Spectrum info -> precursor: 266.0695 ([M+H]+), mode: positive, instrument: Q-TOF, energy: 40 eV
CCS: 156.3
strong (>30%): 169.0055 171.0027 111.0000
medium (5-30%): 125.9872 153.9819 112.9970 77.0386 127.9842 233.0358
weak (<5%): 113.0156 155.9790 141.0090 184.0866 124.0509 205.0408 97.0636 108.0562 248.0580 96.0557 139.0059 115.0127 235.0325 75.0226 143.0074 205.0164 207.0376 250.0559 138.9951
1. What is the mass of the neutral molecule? 265.0618
2. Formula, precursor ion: C12H13ClN3O2+
3. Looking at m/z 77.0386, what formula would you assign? C6H5+
4. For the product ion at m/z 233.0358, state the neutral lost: CH5O
5. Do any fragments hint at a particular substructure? 77.0386 = phenyl
6. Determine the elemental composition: C12H12ClN3O2
7. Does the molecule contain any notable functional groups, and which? amide; methoxy; benzene ring; pyrazole; aryl chloride
8. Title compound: 5-chloro-2-methoxy-N-(1-methyl-1H-pyrazol-3-yl)benzamide
9. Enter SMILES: COc1ccc(Cl)cc1C(=O)Nc1ccn(C)n1
